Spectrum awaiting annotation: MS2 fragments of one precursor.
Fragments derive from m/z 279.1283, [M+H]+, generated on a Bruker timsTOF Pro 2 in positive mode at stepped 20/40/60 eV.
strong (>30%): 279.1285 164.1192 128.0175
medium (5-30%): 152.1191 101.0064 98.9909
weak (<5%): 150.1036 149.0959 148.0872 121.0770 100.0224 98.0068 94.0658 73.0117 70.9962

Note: [M+H]+ assumed; M = 279.1283 - 1.0073 = 278.1210 Da.
Formula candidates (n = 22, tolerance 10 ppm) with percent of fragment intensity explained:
C10H19FN4O2S -0.9 ppm, 99%
C11H23N2O2PS -2.7 ppm, 100%
C13H18N4OS +3.2 ppm, 100%
C12H23ClN2OS -3.4 ppm, 99%
Coverage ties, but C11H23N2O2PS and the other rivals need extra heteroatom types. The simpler C13H18N4OS is right (+3.2 ppm; RDBE 7).
Identify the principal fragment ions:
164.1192 C9H14N3+, loss of C4H5NOS
152.1191 C8H14N3+, loss of C5H5NOS
150.1036 C8H12N3+, loss of C5H7NOS
128.0175 C5H6NOS+, loss of C8H13N3
98.9909 C4H3OS+, loss of C9H16N4
98.0068 C4H4NS+, loss of C9H15N3O
Which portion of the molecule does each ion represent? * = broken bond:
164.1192 *CN(C)c1nc(C)cc(CC)n1
152.1191 *N(C)c1nc(C)cc(CC)n1
150.1036 *N(C)c1nc(C)cc(CC)n1
128.0175 *Cc1csnc1OC
Verdict: 4-ethyl-N-[(3-methoxy-1,2-thiazol-4-yl)methyl]-N,6-dimethylpyrimidin-2-amine, formula C13H18N4OS, SMILES CCc1cc(C)nc(N(C)Cc2csnc2OC)n1.
